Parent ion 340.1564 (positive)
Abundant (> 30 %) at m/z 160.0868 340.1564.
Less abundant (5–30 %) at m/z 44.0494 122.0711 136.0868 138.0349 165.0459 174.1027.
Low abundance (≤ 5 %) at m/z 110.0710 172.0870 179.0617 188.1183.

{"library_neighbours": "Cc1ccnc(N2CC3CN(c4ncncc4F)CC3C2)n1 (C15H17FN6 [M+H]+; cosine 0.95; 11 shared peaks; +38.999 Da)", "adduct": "[M+H]+", "neutral_mass": "339.1495", "formula": "C18H18FN5O", "smiles": "Cc1ccnc(N2CC3CN(c4nc5ccc(F)cc5o4)CC3C2)n1", "instrument": "Orbitrap ID-X", "collision_energy": "merged NCE 20/45/60"}
